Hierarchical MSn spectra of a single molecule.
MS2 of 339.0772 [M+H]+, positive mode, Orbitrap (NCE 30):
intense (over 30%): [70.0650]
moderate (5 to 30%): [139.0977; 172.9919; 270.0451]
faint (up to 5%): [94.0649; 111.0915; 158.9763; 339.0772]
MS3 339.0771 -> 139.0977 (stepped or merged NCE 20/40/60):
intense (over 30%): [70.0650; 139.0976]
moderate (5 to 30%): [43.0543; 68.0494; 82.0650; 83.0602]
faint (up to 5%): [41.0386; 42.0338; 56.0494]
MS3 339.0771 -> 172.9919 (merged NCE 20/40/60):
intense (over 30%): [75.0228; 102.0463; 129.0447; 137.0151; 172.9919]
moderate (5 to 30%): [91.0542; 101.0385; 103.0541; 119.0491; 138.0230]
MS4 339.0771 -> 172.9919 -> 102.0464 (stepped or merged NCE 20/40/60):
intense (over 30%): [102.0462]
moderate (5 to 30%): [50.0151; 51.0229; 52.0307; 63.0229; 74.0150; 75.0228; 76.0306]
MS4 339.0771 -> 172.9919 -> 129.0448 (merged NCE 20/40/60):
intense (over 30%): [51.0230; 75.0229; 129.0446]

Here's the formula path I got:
C15H17Cl2N4O+ -(C9H6Cl2O)-> C6H11N4+
C15H17Cl2N4O+ -(C7H10N4O)-> C8H7Cl2+ -(Cl2H)-> C8H6+
Question: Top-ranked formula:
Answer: C15H16Cl2N4O
Question: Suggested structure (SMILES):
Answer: Clc1ccc(CCC(=O)N2CCC(n3ccnn3)C2)cc1Cl
